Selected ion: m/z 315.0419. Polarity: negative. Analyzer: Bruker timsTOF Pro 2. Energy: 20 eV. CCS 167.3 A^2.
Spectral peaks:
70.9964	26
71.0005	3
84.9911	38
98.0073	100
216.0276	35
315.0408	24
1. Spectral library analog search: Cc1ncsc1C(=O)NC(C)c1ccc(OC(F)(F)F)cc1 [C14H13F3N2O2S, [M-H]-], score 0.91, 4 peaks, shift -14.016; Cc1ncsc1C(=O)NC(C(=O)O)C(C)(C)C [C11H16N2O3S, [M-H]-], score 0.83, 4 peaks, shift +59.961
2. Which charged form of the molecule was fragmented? [M-H]-
3. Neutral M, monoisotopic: 316.0493
4. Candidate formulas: C13H11F3N2O2S (-0.5 ppm), C18H14ClFS (+0.9 ppm), C8H15ClFN4O4P (-3.7 ppm), C9H15Cl2FN4O3 (-4.3 ppm), C19H9FN2S (+6.7 ppm); 84 CHNOPSFCl formulas within 10 ppm
5. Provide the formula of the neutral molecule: C13H11F3N2O2S
6. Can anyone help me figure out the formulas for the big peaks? 216.0276 C9H5F3NO2-; 98.0073 C4H4NS-; 84.9911 CF3O-
7. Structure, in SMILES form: Cc1ncsc1C(=O)NCc1ccccc1OC(F)(F)F
